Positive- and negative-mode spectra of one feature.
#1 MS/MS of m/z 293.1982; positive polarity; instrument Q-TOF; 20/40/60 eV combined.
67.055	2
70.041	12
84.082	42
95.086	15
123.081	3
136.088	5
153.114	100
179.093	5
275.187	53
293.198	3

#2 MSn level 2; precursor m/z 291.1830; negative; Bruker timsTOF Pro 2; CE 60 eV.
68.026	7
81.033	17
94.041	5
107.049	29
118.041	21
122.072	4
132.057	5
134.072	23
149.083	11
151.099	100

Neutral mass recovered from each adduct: 292.1909 from 293.1982 as [M+H]+; 292.1903 from 291.1830 as [M-H]-.
Q: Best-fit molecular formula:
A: C15H24N4O2
Q: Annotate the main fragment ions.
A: from the [M-H]- precursor, 151.099 C7H11N4-, 134.072 C7H8N3-, 118.041 C6H4N3-, 107.049 C7H7O-, 81.033 C5H5O-
Q: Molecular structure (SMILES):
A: C(C(=O)N1CCCCC1c1nc[nH]n1)C1(O)CCCCC1
